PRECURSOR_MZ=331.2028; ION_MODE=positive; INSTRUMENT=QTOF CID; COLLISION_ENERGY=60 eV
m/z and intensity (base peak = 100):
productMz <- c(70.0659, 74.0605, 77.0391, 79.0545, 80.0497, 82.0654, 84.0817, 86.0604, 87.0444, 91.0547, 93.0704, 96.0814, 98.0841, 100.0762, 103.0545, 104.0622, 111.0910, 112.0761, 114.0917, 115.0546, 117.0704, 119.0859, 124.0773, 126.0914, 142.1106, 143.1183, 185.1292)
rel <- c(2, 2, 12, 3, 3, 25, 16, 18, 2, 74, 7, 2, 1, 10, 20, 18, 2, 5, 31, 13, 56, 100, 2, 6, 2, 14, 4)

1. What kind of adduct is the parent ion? [M+H]+
2. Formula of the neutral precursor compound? C19H26N2O3
3. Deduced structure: CCc1ccccc1CC(=O)N1CCC2OCCN(C(C)=O)C2C1
